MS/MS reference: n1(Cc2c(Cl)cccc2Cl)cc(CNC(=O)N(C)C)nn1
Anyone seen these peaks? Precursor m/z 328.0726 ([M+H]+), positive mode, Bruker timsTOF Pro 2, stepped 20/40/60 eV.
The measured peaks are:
m/z 328.0730 (3) (C13H16Cl2N5O+), 283.0157 (47) (C11H9Cl2N4O+), 240.0096 (7) (C10H8Cl2N3+), 212.0036 (15), 177.0346 (8), 171.9722 (9), 158.9771 (100) (C7H5Cl2+), 150.0236 (2), 149.0161 (3), 142.0657 (3), 123.0002 (8) (C7H4Cl+), 115.0547 (3), 89.0392 (2) (C7H5+), 72.0453 (3) (C3H6NO+)
Collision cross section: 173.1
